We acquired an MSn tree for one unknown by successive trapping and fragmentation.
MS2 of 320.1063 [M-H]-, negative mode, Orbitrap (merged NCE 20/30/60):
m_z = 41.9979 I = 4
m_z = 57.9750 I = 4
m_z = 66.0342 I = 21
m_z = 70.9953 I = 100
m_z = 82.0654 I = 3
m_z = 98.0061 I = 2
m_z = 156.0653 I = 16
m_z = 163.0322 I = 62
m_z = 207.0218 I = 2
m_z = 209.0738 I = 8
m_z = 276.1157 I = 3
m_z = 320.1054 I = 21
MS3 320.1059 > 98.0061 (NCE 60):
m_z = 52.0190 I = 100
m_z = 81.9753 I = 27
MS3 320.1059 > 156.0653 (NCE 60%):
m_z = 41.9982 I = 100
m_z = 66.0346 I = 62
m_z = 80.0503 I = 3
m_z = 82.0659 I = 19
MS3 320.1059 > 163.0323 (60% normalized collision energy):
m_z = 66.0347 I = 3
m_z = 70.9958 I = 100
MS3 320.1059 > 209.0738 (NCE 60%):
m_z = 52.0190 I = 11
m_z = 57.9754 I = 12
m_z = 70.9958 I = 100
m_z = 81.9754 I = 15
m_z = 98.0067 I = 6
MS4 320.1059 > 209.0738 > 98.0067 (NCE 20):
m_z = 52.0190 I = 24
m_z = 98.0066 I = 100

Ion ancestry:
C15H18N3O3S- -(C11H14N2O3)-> C4H4NS-
C15H18N3O3S- -(C7H11NO3)-> C8H7N2S-
C15H18N3O3S- -(C5H5NO2)-> C10H13N2OS- -(C6H9NO)-> C4H4NS-
1. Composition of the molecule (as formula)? C15H19N3O3S
2. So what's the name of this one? EiM08-09945
3. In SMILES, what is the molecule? Cc1nc(-n2cccc2)sc1C(=O)NC(CC(C)C)C(=O)O
